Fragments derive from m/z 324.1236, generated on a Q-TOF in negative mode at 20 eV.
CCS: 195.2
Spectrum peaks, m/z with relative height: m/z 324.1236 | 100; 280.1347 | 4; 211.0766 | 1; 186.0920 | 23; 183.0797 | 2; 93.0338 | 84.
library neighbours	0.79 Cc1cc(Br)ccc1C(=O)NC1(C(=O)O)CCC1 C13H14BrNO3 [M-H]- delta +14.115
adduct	[M-H]-
candidate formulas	C14H20ClN5O2 (+1.0 ppm), C19H19NO4 (-1.6 ppm), C13H28NO2PS2 (+3.0 ppm), C9H21Cl2N9 (+3.6 ppm), C12H16F5N5 (-5.3 ppm); 46 CHNOPSFCl formulas within 10 ppm
formula	C19H19NO4
fragments	280.1347 C18H18NO2-; 186.0920 C12H12NO-; 93.0338 C6H5O-
neutral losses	CO2 (carbon dioxide) to 280.1347
smiles	O=C(O)C1CCCN1C(=O)c1ccc(COc2ccccc2)cc1
name	1-[4-(phenoxymethyl)benzoyl]pyrrolidine-2-carboxylic acid
